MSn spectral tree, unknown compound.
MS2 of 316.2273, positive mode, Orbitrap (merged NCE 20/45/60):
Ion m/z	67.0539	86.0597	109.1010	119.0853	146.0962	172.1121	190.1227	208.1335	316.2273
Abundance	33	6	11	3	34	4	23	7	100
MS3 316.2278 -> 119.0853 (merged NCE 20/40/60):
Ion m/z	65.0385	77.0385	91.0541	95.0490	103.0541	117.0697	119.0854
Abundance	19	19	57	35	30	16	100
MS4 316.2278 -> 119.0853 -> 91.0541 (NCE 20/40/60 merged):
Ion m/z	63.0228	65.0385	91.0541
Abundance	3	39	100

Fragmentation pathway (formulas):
C20H30NO2+ -(C11H19NO2)-> C9H11+ -(C2H4)-> C7H7+
Question: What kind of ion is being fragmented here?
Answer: [M+H]+
Question: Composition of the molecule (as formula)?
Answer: C20H29NO2
Question: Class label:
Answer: Organoheterocyclic compounds / Tetrahydroisoquinolines
Question: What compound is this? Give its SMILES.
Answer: OC(COCC1CC2CCC1C2)CN1CCc2ccccc2C1
